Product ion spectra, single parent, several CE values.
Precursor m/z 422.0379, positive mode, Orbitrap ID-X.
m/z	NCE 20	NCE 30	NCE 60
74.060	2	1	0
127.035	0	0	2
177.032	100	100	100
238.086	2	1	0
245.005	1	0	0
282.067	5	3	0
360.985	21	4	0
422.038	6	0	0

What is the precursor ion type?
[M+H]+
Product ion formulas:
360.985 C15H10BrF4O+; 177.032 C8H5F4+
Determine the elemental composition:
C17H16BrF4NO2
What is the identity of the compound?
USP25/28 inhibitor AZ1
Which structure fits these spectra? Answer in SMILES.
OCCNCc1cc(Br)ccc1OCc1ccc(F)c(C(F)(F)F)c1
